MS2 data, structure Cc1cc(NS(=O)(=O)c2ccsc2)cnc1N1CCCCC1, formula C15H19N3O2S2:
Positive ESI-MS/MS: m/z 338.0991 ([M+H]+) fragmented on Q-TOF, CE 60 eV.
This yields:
148.0879:100
121.0769:39
135.0890:35
164.1321:29
122.0782:27
118.0657:15
107.0610:12
134.0746:12
CCS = 181.1
